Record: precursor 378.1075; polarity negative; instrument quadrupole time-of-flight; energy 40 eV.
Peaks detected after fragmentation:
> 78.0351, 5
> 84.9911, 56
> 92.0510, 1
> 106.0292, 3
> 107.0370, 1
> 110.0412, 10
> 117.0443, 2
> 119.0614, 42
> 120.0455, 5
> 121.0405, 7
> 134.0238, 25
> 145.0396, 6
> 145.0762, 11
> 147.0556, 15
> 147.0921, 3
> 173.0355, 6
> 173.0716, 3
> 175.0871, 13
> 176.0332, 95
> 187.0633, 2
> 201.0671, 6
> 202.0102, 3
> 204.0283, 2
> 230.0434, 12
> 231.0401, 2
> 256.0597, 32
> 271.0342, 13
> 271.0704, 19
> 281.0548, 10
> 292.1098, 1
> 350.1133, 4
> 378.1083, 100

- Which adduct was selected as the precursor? [M-H]-
- what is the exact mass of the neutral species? 379.1144
- Elemental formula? C18H16F3N3O3
- Annotate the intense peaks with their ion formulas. 256.0597 C12H9F3NO2-; 176.0332 C7H5F3NO-; 134.0238 C7H4NO2-; 119.0614 C7H7N2-; 84.9911 CF3O-
- Detected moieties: amide; benzene ring; pyridine; pyrrolidine; trifluoromethyl
- Can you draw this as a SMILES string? c1cc(NC(=O)C2CCCN2C(=O)c2ccccn2)ccc1OC(F)(F)F
